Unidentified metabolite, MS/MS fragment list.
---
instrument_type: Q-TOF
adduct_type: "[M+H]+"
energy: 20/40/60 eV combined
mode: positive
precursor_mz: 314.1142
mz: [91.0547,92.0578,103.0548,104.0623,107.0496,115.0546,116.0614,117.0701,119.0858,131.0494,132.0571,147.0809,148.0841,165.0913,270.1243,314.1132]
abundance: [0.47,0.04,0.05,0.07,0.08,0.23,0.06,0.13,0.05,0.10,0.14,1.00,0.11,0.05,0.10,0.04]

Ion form [M+H]+; neutral M computed as 314.1142 - 1.0073 = 313.1069.
Note: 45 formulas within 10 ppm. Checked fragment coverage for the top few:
C13H16FN3O5 -1.5 ppm, 94%
C16H15N3O4 +2.1 ppm, 98%
C10H16N7O3P +5.4 ppm, 98%
Coverage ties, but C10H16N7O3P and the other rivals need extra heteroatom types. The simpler C16H15N3O4 is right (+2.1 ppm; RDBE 11).
With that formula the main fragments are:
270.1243 C15H16N3O2+, loss of carbon dioxide (CO2)
147.0809 C10H11O+, loss of C6H5N3O3
132.0571 C7H6N3+, loss of C9H10O4
131.0494 C9H7O+, loss of C7H9N3O3
117.0701 C9H9+, loss of C7H7N3O4
115.0546 C9H7+, loss of C7H9N3O4
107.0496 C7H7O+, loss of C9H9N3O3
104.0623 C8H8+, loss of C8H8N3O4
91.0547 C7H7+, loss of C9H9N3O4
Structure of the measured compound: 5-{[1-(4-methoxyphenyl)cyclopropyl]carbamoyl}pyrazine-2-carboxylic acid, C16H15N3O4, c1nc(C(=O)O)cnc1C(=O)NC1(c2ccc(OC)cc2)CC1.
